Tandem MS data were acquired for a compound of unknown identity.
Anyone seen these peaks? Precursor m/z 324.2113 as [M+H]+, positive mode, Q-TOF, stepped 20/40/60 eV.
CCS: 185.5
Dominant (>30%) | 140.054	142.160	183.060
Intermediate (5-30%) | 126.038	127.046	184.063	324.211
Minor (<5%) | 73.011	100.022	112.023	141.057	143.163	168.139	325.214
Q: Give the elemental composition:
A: C17H29N3OS
Q: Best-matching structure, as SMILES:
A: C1CN(C(=O)NCC(C)c2ncc(C)s2)CCC1C(C)(C)C
